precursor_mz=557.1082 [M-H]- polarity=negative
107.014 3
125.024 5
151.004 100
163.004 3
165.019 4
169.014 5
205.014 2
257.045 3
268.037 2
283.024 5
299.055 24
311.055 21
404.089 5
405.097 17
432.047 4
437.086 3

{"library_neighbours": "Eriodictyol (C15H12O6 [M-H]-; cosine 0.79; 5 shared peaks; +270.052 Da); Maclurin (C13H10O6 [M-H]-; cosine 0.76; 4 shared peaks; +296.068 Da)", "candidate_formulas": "C35H24ClO3P (+0.6 ppm), C30H22O11 (-1.3 ppm), C19H24F2N2O15 (+1.8 ppm), C15H28F5O14P (+3.2 ppm), C29H26ClF3N2S2 (-4.2 ppm); 388 CHNOPSFCl formulas within 5 ppm", "formula": "C30H22O11", "fragments": "405.097 C23H17O7-, 404.089 C23H16O7-, 311.055 C17H11O6-, 299.055 C16H11O6-, 283.024 C15H7O6-, 165.019 C8H5O4-, 151.004 C7H3O4-, 125.024 C6H5O3-", "class": "Phenylpropanoids and polyketides > 2-arylbenzofuran flavonoids", "smiles": "O=C1c2c(O)cc(O)cc2OC12c1c(cc(O)c3c1OC(c1ccc(O)cc1)C(O)C3)OC2(O)c1ccc(O)cc1", "instrument": "Orbitrap ID-X", "collision_energy": "30% (normalized)"}
